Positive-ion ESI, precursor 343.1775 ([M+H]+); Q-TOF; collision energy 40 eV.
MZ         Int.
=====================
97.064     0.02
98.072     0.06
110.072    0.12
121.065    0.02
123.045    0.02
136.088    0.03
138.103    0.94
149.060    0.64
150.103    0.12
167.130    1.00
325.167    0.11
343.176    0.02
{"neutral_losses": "H2O (water) to 325.167", "formula": "C18H22N4O3", "smiles": "c1cc(CC(=O)N2CCCC(c3nncn3C)C2)cc2c1OCCO2", "name": "2-(2,3-dihydro-1,4-benzodioxin-6-yl)-1-[3-(4-methyl-4H-1,2,4-triazol-3-yl)piperidin-1-yl]ethan-1-one"}
